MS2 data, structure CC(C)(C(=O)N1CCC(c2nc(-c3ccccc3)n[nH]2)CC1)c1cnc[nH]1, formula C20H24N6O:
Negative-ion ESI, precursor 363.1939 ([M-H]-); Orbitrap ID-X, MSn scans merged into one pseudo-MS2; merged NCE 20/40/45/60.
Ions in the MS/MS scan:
#mz  rel. int. %
157.0645  5
170.0723  23
182.0723  5
183.0802  18
198.1037  63
225.1148  5
227.1303  100
363.1938  43
